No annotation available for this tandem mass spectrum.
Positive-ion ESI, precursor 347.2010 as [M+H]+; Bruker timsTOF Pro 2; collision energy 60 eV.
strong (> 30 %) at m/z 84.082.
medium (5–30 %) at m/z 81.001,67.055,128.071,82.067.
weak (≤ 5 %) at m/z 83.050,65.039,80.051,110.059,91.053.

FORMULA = C16H30N2O4S
SMILES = CS(=O)(=O)CC1(CNC(=O)N2CCC(OCC(C)C)CC2)CC1
